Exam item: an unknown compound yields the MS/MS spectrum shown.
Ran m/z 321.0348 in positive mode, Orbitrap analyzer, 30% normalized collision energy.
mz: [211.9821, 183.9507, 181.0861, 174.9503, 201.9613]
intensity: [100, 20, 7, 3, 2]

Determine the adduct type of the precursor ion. [M+H]+. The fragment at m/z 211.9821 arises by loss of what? C6H7NO. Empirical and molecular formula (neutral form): C13H13BrN4O. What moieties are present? pyridine; pyrimidine; aryl bromide. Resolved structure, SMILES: Cc1cc(OC2CN(c3ncc(Br)cn3)C2)ccn1.
